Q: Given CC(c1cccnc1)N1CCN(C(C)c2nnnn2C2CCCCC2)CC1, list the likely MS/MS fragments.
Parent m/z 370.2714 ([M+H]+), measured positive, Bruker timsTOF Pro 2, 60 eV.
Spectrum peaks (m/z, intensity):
>30%: [106.065 [C7H8N+]]
5-30%: [108.081 [C7H10N+] 113.107 [C6H13N2+] 84.081 [C5H10N+] 78.034 [C5H4N+]]
<5%: [79.054 [C6H7+] 80.049 [C5H6N+] 84.068 [C4H8N2+] 218.165 [C13H20N3+] 77.039 [C6H5+] 93.057 [C6H7N+] 70.065 [C4H8N+]]
Ion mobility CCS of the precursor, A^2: 192.4
